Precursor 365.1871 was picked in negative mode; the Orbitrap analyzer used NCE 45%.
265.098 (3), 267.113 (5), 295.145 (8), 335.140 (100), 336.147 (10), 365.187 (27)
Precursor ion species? [M-H]-. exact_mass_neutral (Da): 366.1943. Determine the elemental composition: C22H26N2O3. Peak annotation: 336.147 C20H20N2O3-, 335.140 C20H19N2O3-, 295.145 C18H19N2O2-, 267.113 C16H15N2O2-, 265.098 C16H13N2O2-. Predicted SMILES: CCOc1ccc(C(=O)Nc2ccc3c(c2)N(C(=O)C(C)C)CCC3)cc1.
